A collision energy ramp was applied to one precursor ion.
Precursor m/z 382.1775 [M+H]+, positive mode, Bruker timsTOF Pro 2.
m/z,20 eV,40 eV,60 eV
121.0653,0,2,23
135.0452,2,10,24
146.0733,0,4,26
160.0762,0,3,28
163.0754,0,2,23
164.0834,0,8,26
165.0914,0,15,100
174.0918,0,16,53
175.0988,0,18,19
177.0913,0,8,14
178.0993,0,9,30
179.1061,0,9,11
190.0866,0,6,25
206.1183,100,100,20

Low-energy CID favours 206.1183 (C12H16NO2+), whereas high-energy CID favours 165.0914 (C10H13O2+).
Fragments: 206.1183 C12H16NO2+, 190.0866 C11H12NO2+, 178.0993 C9H12N3O+, 177.0913 C11H13O2+, 174.0918 C11H12NO+, 165.0914 C10H13O2+, 163.0754 C10H11O2+, 160.0762 C10H10NO+
Formula: C21H23N3O4
Smiles: COc1ccc(-c2nc(CN3CCc4cc(OC)c(OC)cc4C3)no2)cc1
